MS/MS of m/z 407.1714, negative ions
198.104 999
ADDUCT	[M+HCOO]-
FORMULA	C21H22N4O2
PRECURSOR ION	C22H23N4O4-
FRAGMENTS	198.104 C12H12N3-
SMILES	COc1ccccc1CNC(=O)Nc1c2c(nn1-c1ccccc1)CCC2
INSTRUMENT	Bruker timsTOF Pro 2
COLLISION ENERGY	40 eV
CCS	274.2
